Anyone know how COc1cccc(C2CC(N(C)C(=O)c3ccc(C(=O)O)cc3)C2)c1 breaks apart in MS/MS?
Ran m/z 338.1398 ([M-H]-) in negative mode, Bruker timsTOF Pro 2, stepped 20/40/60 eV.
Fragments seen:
INTENSE (30-100%):
338.140 [C20H20NO4-]
MODERATE (5-30%):
119.050 [C8H7O-], 134.061 [C8H8NO-], 216.103 [C13H14NO2-], 294.151 [C19H20NO2-]
FAINT (0-5%):
77.040 [C6H5-], 186.092 [C12H12NO-], 201.079 [C12H11NO2-], 237.128, 264.139 [C18H18NO-], 276.140 [C19H18NO-]
Collision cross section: 184.2
